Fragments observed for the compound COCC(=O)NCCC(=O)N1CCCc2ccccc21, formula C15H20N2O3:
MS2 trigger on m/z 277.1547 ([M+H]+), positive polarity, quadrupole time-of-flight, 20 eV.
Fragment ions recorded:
90.0552;2
102.0553;22
112.0397;16
134.0971;26
144.0662;100
188.1077;5
